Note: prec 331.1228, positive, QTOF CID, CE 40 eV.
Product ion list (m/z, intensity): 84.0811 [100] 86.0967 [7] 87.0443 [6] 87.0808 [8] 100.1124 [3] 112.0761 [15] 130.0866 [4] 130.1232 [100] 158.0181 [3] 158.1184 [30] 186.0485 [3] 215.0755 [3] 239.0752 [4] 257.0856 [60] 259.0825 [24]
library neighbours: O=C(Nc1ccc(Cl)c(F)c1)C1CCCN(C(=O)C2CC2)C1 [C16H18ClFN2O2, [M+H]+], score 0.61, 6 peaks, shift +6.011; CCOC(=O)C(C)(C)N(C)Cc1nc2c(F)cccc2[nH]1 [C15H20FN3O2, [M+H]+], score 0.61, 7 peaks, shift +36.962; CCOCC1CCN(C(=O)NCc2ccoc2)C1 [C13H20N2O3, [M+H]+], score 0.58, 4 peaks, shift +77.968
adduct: [M+H]+
formula: C15H20ClFN2O3
rdbe: 6
smiles: CCOC(=O)C(C)(C)N(C)CC(=O)Nc1ccc(F)cc1Cl
